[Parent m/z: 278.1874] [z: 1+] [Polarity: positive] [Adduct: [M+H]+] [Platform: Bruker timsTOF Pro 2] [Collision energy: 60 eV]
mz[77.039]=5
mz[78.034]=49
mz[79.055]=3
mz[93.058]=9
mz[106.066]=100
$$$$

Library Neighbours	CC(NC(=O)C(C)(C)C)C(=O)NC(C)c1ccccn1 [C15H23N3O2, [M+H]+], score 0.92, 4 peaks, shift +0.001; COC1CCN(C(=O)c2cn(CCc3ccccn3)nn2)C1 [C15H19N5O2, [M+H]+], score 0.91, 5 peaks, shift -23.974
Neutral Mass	277.1790
Candidate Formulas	C8H23N9S (+1.5 ppm), C14H28ClNO2 (-2.6 ppm), C15H23N3O2 (+4.0 ppm), C10H24ClN7 (+7.0 ppm), C12H27N3O2S (-8.2 ppm); 9 CHNOPSFCl formulas within 10 ppm
Formula	C15H23N3O2
Groups	amide; pyridine
Smiles	CCCCN(CC)C(=O)C(=O)NCCc1ccccn1
